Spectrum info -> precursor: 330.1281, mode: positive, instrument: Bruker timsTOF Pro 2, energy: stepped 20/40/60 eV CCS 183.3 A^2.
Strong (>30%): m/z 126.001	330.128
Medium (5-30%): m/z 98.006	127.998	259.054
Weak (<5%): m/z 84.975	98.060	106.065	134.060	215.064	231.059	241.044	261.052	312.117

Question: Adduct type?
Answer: [M+H]+
Question: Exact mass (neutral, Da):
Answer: 329.1198
Question: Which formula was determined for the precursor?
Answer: C17H20N3O2S+
Question: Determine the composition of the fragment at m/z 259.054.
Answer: C13H11N2O2S+
Question: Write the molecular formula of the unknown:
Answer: C17H19N3O2S
Question: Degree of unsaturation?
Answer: 10
Question: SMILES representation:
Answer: Cc1nc(C(=O)Nc2cccc(C(=O)N3CCCC3)c2C)cs1
